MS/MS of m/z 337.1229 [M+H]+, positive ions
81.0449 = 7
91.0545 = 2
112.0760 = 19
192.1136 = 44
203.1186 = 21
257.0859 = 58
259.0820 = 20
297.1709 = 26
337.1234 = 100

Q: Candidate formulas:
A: C16H18ClFN4O (+0.9 ppm), C15H18FN4O2P (+1.4 ppm), C11H18ClF5N4 (+4.8 ppm), C9H23ClFN4O4P (+8.0 ppm); 77 CHNOPSFCl formulas within 10 ppm
Q: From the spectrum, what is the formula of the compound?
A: C16H18ClFN4O
Q: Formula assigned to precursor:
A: C16H19ClFN4O+
Q: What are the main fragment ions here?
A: 257.0859 C12H15ClFN2O+, 203.1186 C12H15N2O+, 192.1136 C10H14N3O+, 112.0760 C6H10NO+, 81.0449 C4H5N2+
Q: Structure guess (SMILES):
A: O=C(Nc1ccc(F)c(Cl)c1)C1CCN(Cc2c[nH]cn2)CC1
Q: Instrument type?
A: Bruker timsTOF Pro 2
Q: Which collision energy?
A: 20 eV
Q: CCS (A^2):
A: 182.4
